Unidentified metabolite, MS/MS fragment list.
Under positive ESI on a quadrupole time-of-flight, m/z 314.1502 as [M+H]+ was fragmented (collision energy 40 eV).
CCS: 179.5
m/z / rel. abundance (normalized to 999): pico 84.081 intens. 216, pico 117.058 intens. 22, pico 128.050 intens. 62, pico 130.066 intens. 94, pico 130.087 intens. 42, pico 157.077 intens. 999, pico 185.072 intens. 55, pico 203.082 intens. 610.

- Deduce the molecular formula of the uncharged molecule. C17H19N3O3
- functional_groups: carboxylic acid, amide, benzene ring, piperidine, pyrazole
- Top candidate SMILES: O=C(O)C1CCCCN1C(=O)Cc1cnn(-c2ccccc2)c1
